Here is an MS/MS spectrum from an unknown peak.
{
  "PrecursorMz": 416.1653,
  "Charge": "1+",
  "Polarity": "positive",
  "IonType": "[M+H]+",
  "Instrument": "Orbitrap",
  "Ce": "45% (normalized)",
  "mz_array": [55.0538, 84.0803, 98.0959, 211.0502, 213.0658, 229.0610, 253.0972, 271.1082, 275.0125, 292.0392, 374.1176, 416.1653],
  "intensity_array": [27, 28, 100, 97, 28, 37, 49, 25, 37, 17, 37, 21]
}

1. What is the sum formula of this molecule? C21H25N3O4S
2. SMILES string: CCCN1C(=O)c2cc(S(=O)(=O)N3CCCCC3C)ccc2Oc2cccnc21
3. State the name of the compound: 8-[(2-METHYLPIPERIDINO)SULFONYL]-11-PROPYLPYRIDO[3,2-B][1,4]BENZOXAZEPIN-10(11H)-ONE
